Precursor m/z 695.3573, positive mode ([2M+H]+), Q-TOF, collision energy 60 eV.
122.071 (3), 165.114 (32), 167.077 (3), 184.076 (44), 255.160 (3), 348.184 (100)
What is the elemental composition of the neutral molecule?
C20H21N5O
Give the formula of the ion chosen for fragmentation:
C40H43N10O2+
For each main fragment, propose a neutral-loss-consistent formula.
348.184 C20H22N5O+, 184.076 C12H10NO+, 165.114 C8H13N4+, 122.071 C6H8N3+
Groups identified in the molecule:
amide, benzene ring
Translate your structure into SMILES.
O=C(c1c[nH]cc1Cc1ccccc1)N1CCn2c(nnc2C2CC2)C1
